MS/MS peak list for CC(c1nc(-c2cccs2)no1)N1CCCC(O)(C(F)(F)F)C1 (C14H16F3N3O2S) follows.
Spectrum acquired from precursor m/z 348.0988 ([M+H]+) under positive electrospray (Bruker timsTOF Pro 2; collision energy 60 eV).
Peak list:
S (> 30 %)	196.095 [C8H13F3NO+] 178.084 [C8H11F3N+]
M (5–30 %)	150.053 [C6H7F3N+] 154.048 [C5H7F3NO+] 115.036 [C3H6F3O+]
W (≤ 5 %)	109.089 [C7H11N+] 122.022 [C4H3F3N+] 152.069 [C6H9F3N+]
